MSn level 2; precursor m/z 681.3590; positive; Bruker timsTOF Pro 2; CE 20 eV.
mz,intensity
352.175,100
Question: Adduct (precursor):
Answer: [2M+Na]+
Question: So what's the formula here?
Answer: C17H23N5O2
Question: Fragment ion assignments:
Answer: 352.175 C17H23N5NaO2+
